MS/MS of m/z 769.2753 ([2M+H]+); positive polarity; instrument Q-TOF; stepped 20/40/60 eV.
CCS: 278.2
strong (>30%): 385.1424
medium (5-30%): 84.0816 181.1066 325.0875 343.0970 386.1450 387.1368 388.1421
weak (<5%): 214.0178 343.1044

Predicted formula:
C17H24N2O6S
Exercise: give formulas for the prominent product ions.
385.1424 C17H25N2O6S+, 214.0178 C8H8NO4S+, 84.0816 C5H10N+
Can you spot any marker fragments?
84.0816 = tetrahydropyridinium (piperidine type)
Index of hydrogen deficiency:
7
Structure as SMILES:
CC(C)OC1CCN(C(=O)CNS(=O)(=O)c2ccc(C(=O)O)cc2)CC1
Identify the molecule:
4-({2-oxo-2-[4-(propan-2-yloxy)piperidin-1-yl]ethyl}sulfamoyl)benzoic acid
